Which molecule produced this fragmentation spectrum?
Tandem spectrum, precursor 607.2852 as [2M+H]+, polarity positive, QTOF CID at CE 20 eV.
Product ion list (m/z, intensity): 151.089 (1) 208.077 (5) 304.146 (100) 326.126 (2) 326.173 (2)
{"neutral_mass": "303.1383", "precursor_ion": "C32H37F2N6O4+", "fragments": "304.146 C16H19FN3O2+, 208.077 C11H11FNO2+", "formula": "C16H18FN3O2", "rdbe": "9", "groups": "amide, phenol, benzene ring, pyrrolidine, pyrazole, aryl fluoride", "smiles": "Cc1c(C2CCCN2C(=O)c2c(O)cccc2F)cnn1C", "name": "2-[2-(1,5-dimethyl-1H-pyrazol-4-yl)pyrrolidine-1-carbonyl]-3-fluorophenol"}
